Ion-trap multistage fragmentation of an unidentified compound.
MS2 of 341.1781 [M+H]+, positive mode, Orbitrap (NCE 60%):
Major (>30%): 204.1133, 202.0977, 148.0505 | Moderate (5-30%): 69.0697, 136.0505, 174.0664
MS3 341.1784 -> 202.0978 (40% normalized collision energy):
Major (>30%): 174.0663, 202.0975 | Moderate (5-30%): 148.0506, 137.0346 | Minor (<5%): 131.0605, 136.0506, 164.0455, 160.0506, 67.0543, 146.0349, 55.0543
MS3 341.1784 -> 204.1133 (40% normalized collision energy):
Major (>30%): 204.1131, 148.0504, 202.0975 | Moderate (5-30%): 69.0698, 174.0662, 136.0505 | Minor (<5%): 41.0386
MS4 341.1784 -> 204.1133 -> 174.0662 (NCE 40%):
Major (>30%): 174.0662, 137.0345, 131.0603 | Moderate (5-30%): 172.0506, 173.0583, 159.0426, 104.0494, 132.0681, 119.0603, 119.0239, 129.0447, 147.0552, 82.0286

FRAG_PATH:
C16H23F2N4O2+ -(C5H11F2NO)-> C11H12N3O+
C16H23F2N4O2+ -(C5H9F2NO)-> C11H14N3O+ -(C2H6)-> C9H8N3O+
1. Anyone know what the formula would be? C16H22F2N4O2
2. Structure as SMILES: O=C(Nc1ccc(N2CCCCC2)nc1)N1CCOCC(F)(F)C1
